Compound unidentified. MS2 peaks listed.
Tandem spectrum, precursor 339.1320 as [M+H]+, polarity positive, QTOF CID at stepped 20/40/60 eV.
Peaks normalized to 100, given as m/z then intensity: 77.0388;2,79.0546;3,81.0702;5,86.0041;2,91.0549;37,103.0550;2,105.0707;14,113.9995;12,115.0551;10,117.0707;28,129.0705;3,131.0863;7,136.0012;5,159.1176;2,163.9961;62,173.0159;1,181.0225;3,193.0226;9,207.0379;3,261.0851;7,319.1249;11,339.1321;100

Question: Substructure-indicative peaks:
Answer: 77.0388 = phenyl
Question: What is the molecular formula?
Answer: C17H17F3N2O2
Question: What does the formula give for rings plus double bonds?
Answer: 9
Question: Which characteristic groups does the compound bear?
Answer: amide; benzene ring; trifluoromethyl
Question: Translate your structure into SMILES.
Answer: O=C(c1ncoc1C(F)(F)F)N1CCCC(c2ccccc2)CC1
Question: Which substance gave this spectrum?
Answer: 4-phenyl-1-[5-(trifluoromethyl)-1,3-oxazole-4-carbonyl]azepane
